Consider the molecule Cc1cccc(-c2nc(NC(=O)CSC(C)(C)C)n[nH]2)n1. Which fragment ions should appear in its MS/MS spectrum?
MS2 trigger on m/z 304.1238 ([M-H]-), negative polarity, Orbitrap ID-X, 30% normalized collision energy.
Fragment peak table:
67.0297,4
174.0778,100
200.0570,45
247.0524,29
248.0603,12
304.1233,17
